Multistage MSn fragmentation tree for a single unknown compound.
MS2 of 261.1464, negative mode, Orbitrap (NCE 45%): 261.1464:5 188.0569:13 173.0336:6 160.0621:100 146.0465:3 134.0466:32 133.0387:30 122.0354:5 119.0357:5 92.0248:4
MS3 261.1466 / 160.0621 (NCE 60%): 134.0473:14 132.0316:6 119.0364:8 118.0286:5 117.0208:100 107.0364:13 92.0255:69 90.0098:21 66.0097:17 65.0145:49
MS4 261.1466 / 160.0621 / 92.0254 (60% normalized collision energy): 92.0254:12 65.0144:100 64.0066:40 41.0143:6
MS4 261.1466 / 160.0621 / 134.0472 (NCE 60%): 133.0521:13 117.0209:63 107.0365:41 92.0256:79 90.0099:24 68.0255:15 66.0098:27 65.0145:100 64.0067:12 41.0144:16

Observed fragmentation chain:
C12H17N6O-, minus C5H11NO gives C7H6N5-, minus C2H2 gives C5H4N5-
ADDUCT: [M-H]-
FORMULA: C12H18N6O
SMILES: CC(Nc1ncnc2nc[nH]c12)C(=O)NC(C)(C)C
NAME: N-tert-butyl-2-[(7H-purin-6-yl)amino]propanamide
